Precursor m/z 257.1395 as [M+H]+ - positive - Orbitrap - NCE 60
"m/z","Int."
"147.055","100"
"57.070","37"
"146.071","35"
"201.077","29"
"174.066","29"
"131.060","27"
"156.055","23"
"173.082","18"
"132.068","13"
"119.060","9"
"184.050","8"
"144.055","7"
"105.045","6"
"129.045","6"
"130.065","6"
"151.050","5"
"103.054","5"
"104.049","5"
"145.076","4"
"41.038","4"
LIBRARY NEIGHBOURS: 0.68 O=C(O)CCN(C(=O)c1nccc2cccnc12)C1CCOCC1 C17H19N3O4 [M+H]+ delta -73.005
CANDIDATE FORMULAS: C14H16N4O (-0.7 ppm), C14H24S2 (+1.1 ppm), C9H16F4N4 (+4.3 ppm), C13H20O5 (+4.5 ppm); 6 CHNOPSFCl formulas within 5 ppm
FORMULA: C14H16N4O
FRAGMENTS: 201.077 C10H9N4O+; 173.082 C9H9N4+; 57.070 C4H9+
NEUTRAL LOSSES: C4H8 (butene) to 201.077
NAME: 4-(1-tert-butyl-1H-pyrazol-4-yl)-2,3-dihydro-1H-1,3-benzodiazol-2-one
SMILES: c1ccc(-c2cnn(C(C)(C)C)c2)c2[nH]c(=O)[nH]c12
